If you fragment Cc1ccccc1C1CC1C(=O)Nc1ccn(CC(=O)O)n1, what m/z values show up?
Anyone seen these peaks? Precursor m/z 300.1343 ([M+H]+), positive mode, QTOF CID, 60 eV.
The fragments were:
91.0548,41%; 96.0561,39%; 115.0548,100%; 116.0622,60%; 128.0623,11%
129.0703,20%; 141.0704,28%; 144.0575,68%
CCS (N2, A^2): 176.3
